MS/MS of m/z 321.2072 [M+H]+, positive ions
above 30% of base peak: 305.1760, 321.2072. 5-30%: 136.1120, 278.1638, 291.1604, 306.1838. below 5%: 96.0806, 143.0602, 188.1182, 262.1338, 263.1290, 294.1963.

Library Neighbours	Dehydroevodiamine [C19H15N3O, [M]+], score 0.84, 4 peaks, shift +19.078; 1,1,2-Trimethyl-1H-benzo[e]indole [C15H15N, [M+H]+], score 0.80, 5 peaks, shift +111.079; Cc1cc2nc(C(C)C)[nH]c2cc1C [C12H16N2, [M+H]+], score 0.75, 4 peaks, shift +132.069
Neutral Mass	320.2001
Formula	C20H24N4
Groups	benzene ring, pyrrolidine, pyrazole, pyrimidine
Smiles	CC(C)(C)c1cc(N2CCCC2)n2ncc(-c3ccccc3)c2n1
Instrument	Orbitrap ID-X, MSn scans merged into one pseudo-MS2
Collision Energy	NCE 15/20/40/60 merged
